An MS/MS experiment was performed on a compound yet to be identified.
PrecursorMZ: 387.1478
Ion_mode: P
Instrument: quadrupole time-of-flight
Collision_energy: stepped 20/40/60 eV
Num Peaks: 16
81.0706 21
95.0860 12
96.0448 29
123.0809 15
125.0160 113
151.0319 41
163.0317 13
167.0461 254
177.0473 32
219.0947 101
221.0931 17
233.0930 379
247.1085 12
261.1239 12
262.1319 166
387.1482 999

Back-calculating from [M+H]+, 387.1478 - 1.0073 yields a neutral mass of 386.1405 Da.
formula_candidates=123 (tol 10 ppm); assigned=C21H23ClN2O3; error=+2.1 ppm; rdbe=11
Fragments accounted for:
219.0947 C14H16Cl+, loss of C7H8N2O3
151.0319 C9H8Cl+, loss of C12H16N2O3
125.0160 C7H6Cl+, loss of C14H18N2O3; chlorobenzyl
Best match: C1(=O)NC(=O)C2CN(C(=O)C3(Cc4ccc(Cl)cc4)CC4CCC3C4)CC12 [C21H23ClN2O3]
